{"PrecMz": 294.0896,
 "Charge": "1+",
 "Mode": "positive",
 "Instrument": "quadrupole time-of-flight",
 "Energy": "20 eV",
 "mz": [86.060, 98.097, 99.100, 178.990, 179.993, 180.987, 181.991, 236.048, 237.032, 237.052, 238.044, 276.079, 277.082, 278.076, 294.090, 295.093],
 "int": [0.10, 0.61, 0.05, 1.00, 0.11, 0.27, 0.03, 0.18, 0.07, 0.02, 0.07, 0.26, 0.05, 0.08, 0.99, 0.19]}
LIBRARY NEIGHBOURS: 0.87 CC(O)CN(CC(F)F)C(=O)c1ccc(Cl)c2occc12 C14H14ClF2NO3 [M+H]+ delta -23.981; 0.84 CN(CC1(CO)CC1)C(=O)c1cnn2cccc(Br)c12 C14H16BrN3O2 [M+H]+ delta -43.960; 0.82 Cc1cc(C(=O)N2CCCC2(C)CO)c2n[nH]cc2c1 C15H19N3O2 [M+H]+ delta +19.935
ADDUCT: [M+H]+
FORMULA: C15H16ClNO3
FRAGMENTS: 276.079 C15H15ClNO2+, 237.032 C12H10ClO3+, 236.048 C12H11ClNO2+, 178.990 C9H4ClO2+, 98.097 C6H12N+, 86.060 C4H8NO+
SMILES: CC1CN(C(=O)c2cc3cc(Cl)ccc3o2)CC(C)O1
NAME: 4-(5-chloro-1-benzofuran-2-carbonyl)-2,6-dimethylmorpholine
